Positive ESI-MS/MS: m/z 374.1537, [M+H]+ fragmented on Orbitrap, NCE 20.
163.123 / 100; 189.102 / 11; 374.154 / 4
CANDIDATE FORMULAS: C11H25ClFN7O2S (+0.3 ppm), C19H23N3O3S (+1.1 ppm), C15H27F3NO2PS (+3.2 ppm); 42 CHNOPSFCl formulas within 5 ppm
FORMULA: C19H23N3O3S
PRECURSOR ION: C19H24N3O3S+
FRAGMENTS: 189.102 C11H13N2O+; 163.123 C10H15N2+
SMILES: Cc1cccc(C2CCCN2C(=O)NCc2ccc(S(C)(=O)=O)cc2)n1
